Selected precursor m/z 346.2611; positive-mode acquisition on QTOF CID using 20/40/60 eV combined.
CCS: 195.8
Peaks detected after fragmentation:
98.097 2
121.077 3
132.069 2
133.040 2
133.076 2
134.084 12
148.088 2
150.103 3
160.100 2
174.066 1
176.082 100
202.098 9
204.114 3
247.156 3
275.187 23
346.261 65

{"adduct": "[M+H]+", "neutral_mass": "345.2529", "fragments": "275.187 C15H23N4O+, 247.156 C13H19N4O+, 202.098 C11H12N3O+, 176.082 C9H10N3O+, 134.084 C8H10N2+", "formula": "C19H31N5O", "rdbe": "7", "smiles": "CCN1CCN(c2cc(CNC(=O)NC3CCCC3C)ccn2)CC1"}
